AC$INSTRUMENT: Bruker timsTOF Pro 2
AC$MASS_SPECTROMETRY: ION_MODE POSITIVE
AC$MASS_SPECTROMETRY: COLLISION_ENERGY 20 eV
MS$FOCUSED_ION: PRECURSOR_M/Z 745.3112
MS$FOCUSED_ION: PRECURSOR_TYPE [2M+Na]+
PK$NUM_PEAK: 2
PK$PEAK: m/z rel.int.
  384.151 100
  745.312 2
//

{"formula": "C16H22F3N3O3"}
